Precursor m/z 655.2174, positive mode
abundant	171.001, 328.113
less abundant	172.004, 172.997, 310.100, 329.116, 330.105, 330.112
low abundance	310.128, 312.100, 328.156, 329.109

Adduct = [2M+H]+
Formula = C16H19ClFNO3
Smiles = C1(CCC(=O)O)CCCN(C(=O)c2cc(C)c(F)cc2Cl)C1
Instrument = Bruker timsTOF Pro 2
Collision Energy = 20/40/60 eV combined
Ccs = 234.2
